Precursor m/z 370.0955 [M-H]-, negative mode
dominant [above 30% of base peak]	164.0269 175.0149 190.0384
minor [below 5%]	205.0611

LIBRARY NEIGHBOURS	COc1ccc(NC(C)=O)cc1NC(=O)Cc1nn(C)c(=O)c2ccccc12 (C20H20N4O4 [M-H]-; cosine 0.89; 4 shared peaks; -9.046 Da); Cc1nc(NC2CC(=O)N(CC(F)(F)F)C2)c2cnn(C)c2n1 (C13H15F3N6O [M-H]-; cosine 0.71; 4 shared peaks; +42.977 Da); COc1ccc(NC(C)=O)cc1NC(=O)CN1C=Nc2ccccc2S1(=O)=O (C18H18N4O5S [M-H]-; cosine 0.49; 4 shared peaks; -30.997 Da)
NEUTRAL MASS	371.1037
FORMULA	C19H18ClN3O3
FRAGMENTS	164.0269 C9H7ClN-
GROUPS	amide, methoxy, benzene ring, indole, aryl chloride
NAME	3-chloro-N-(5-acetamido-2-methoxyphenyl)-1-methyl-1H-indole-2-carboxamide
SMILES	COc1ccc(NC(C)=O)cc1NC(=O)c1c(Cl)c2ccccc2n1C
INSTRUMENT	Bruker timsTOF Pro 2
COLLISION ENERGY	40 eV
CCS	191.7
